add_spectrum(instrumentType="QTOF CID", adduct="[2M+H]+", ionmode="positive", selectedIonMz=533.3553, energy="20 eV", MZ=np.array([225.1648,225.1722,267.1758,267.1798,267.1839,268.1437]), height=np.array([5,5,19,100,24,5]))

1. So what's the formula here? C13H22N4O2
2. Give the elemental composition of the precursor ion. C26H45N8O4+
3. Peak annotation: 267.1798 C13H23N4O2+, 225.1722 C11H21N4O+
4. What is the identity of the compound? 1-{4-[(5-tert-butyl-1,3,4-oxadiazol-2-yl)methyl]piperazin-1-yl}ethan-1-one
5. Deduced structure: CC(=O)N1CCN(Cc2nnc(C(C)(C)C)o2)CC1
